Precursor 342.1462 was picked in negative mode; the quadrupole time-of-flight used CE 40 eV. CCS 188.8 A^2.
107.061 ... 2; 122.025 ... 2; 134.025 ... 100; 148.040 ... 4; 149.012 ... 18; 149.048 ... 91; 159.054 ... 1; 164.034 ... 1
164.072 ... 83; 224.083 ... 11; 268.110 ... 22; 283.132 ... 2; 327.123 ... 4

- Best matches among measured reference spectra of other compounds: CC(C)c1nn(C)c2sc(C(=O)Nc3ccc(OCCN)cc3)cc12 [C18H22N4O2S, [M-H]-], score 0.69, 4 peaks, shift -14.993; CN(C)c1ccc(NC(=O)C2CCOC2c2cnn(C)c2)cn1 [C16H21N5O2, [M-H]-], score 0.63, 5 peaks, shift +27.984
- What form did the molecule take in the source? [M-H]-
- Possible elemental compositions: C18H21N3O4 (+0.8 ppm), C19H17N7 (-3.1 ppm), C11H26FN5O2S2 (+6.6 ppm); 52 CHNOPSFCl formulas within 10 ppm
- Neutral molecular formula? C18H21N3O4
- Which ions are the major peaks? 164.072 C9H10NO2-, 149.048 C8H7NO2-, 134.025 C7H4NO2-
- Annotation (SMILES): N1(C(=O)c2n[nH]c3c2CC(C)OC3C)CCOc2cc(OC)ccc21
